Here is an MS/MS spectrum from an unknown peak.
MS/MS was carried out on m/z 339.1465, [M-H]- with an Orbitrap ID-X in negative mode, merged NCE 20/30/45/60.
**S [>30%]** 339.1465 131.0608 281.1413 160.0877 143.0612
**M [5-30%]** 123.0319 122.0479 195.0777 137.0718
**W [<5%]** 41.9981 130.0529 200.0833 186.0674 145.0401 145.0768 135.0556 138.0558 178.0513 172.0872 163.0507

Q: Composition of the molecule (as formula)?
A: C18H20N4O3
Q: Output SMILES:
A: c1cccc2[nH]c(CCNC(=O)Cn3cc(OC)c(=O)cc3C)nc12
Q: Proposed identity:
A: EiM08-43218
